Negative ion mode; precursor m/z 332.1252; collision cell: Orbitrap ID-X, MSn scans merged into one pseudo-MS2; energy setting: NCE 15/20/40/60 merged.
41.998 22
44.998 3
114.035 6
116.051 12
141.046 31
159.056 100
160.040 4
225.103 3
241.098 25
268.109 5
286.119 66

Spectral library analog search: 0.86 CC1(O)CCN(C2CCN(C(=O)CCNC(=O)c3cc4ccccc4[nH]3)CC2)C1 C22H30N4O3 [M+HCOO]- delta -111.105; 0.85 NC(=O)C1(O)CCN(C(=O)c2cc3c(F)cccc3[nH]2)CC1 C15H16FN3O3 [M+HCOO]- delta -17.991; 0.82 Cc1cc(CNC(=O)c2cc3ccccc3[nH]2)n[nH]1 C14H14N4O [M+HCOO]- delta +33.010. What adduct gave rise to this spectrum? [M+HCOO]-. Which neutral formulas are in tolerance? C15H17N3O3 (0.0 ppm), C13H19F2N3S (+0.8 ppm), C10H20F3N3OS (-3.2 ppm), C9H23Cl2N5O (-3.4 ppm), C10H17F4N3O2 (+4.6 ppm); 13 CHNOPSFCl formulas within 5 ppm. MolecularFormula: C15H17N3O3. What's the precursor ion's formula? C16H18N3O5-. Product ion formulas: 286.119 C15H16N3O3-, 159.056 C9H7N2O-, 141.046 C9H5N2-. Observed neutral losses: CH2O2 (formic acid from the adduct) to 286.119. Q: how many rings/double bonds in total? 9. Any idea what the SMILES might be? c1ccc(C(=O)N2CCC(O)(C(N)=O)CC2)c2[nH]ccc12.
